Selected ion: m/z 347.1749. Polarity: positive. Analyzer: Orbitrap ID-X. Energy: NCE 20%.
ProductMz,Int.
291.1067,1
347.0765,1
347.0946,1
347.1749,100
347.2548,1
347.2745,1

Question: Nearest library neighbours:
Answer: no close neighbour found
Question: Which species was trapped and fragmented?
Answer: [M+H]+
Question: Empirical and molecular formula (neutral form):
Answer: C22H22N2O2
